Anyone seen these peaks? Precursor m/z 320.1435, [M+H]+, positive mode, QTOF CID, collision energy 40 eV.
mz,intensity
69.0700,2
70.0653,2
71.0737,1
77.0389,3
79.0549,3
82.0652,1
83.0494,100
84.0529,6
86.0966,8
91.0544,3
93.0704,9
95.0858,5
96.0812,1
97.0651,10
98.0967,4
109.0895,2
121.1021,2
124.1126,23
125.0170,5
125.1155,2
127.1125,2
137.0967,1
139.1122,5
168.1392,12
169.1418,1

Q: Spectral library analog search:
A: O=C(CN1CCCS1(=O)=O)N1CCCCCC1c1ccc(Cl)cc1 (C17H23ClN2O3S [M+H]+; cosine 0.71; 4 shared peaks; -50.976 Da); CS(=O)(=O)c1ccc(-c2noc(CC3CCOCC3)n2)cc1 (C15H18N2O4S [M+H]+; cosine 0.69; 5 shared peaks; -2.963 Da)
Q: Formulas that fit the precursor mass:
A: C11H24F3N3S2 (-0.5 ppm), C16H21N3O2S (+2.4 ppm), C13H22F5NS (-9.7 ppm); 43 CHNOPSFCl formulas within 10 ppm
Q: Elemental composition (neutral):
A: C16H21N3O2S
Q: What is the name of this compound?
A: 8,8-dimethyl-N-{[3-(thiophen-3-yl)-1,2,4-oxadiazol-5-yl]methyl}-2-oxabicyclo[4.2.0]octan-7-amine
Q: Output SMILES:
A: CC1(C)C(NCc2nc(-c3ccsc3)no2)C2CCCOC21
